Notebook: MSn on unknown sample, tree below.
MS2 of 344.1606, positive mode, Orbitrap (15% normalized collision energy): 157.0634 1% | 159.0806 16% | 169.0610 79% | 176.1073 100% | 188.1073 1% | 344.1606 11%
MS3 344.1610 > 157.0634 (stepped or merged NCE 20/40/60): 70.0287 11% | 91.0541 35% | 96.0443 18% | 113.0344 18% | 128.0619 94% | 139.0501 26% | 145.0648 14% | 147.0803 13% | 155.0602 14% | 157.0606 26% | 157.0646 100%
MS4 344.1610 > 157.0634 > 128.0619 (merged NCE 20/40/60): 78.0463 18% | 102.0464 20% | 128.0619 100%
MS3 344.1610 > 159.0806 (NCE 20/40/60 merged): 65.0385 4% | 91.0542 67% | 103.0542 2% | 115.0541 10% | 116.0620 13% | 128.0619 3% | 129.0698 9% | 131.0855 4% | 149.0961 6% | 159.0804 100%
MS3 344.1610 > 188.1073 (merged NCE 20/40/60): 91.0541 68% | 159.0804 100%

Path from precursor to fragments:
C18H22N3O4+ -(C7H11N3O3)-> C11H11O+
C18H22N3O4+ -(C6H8N2O3)-> C12H14NO+
1. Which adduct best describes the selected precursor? [M+H]+
2. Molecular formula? C18H21N3O4
3. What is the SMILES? O=C(NCc1cn(CCO)c(=O)[nH]c1=O)c1ccc2c(c1)CCCC2
